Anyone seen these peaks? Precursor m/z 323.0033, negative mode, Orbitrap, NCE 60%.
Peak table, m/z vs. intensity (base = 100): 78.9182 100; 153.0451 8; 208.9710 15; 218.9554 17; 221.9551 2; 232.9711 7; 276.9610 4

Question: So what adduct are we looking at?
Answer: [M-H]-
Question: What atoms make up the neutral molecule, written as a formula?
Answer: C13H13BrN2O3
Question: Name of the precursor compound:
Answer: ethyl 3-(acetylamino)-5-bromo-1H-indole-2-carboxylate
Question: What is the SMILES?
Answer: CCOC(=O)c1[nH]c2ccc(Br)cc2c1NC(C)=O
